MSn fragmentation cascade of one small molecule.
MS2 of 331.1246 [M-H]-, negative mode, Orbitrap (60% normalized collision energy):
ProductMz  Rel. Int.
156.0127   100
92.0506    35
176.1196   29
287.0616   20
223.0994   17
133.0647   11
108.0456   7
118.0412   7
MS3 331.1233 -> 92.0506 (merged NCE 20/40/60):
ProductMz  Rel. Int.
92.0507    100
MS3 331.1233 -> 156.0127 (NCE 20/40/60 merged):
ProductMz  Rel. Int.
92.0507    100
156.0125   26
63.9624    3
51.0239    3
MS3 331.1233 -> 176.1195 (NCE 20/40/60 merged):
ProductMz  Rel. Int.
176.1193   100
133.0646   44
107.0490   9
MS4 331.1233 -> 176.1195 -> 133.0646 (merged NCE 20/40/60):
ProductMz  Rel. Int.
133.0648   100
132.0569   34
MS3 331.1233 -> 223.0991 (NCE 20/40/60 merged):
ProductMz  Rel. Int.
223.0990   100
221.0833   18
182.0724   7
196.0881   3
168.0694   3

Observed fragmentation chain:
C16H19N4O2S- -(C10H13N3O2S)-> C6H6N-
C16H19N4O2S- -(C10H13N3)-> C6H6NO2S-
C16H19N4O2S- -(C6H5NO2S)-> C10H14N3- -(C3H7)-> C7H7N3-
formula	C16H20N4O2S
smiles	C1CCCN(c2ccc(NS(=O)(=O)c3ccc(C)nc3)cn2)C1
